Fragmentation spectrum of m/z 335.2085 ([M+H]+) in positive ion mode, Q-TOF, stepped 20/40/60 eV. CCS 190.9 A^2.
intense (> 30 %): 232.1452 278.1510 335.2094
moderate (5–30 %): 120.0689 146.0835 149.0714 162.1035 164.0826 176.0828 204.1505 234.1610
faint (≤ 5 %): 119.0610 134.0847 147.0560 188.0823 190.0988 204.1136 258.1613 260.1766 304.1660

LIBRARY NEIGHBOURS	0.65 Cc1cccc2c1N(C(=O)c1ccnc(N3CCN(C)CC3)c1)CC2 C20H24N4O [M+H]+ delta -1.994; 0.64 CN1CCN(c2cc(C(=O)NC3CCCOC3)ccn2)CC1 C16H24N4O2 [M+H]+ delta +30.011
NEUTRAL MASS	334.2005
CANDIDATE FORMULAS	C17H26N4O3 (+2.2 ppm), C15H31N2O4P (-2.8 ppm), C12H27ClN8O (+4.8 ppm), C17H29ClF2N2 (+7.5 ppm), C22H26N2O (-9.8 ppm); 20 CHNOPSFCl formulas within 10 ppm
FORMULA	C17H26N4O3
NAME	(2S)-4-methyl-2-{[2-(4-methylpiperazin-1-yl)pyridin-4-yl]formamido}pentanoic acid
SMILES	CC(C)CC(NC(=O)c1ccnc(N2CCN(C)CC2)c1)C(=O)O
